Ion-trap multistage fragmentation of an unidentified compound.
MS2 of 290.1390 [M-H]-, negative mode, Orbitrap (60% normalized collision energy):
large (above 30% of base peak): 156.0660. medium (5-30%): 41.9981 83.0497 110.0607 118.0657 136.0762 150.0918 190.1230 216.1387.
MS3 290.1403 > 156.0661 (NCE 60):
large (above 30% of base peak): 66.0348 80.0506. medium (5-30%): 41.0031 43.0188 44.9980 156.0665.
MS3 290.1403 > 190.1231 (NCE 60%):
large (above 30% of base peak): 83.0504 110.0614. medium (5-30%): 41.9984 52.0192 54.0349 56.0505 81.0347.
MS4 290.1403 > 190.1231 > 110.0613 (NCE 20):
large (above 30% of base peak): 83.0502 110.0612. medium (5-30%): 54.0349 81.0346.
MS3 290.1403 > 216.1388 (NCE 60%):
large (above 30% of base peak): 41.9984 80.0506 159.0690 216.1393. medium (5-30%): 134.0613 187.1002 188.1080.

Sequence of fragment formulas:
C16H20NO4- -(C9H10O)-> C7H10NO3-
C16H20NO4- -(C4H4O3)-> C12H16NO- -(C6H8)-> C6H8NO-
C16H20NO4- -(C2H2O3)-> C14H18NO-
1. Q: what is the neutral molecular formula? C16H21NO4
2. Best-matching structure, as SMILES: O=C(O)C1CC2OCCC2N1C(=O)C1CC2C=CC1CC2
